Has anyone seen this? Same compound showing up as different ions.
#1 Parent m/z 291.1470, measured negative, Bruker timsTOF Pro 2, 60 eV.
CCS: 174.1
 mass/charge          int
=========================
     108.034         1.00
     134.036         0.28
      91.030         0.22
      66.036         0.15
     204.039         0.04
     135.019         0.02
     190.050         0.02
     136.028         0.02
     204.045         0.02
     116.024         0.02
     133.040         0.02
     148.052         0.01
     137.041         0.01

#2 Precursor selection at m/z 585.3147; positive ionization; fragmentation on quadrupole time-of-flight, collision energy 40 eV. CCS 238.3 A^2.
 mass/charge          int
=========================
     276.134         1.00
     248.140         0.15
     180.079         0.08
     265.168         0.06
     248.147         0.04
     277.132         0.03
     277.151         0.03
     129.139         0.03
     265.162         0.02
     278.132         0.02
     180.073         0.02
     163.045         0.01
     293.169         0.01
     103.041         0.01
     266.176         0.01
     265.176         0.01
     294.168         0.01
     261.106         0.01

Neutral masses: 292.1543 from 291.1470 as [M-H]-; 292.1537 from 585.3147 as [2M+H]+.
1. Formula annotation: C14H20N4O3
2. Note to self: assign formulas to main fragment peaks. from the [M-H]- precursor, 204.039 C9H6N3O3-; 134.036 C6H4N3O-; 108.034 C5H4N2O-; 91.030 C5H3N2-; 66.036 C4H4N-
3. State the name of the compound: 5-[2-(2-methylpropyl)-3-oxopiperazine-1-carbonyl]-1H-pyrrole-3-carboxamide
4. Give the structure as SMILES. CC(C)CC1C(=O)NCCN1C(=O)c1cc(C(N)=O)c[nH]1
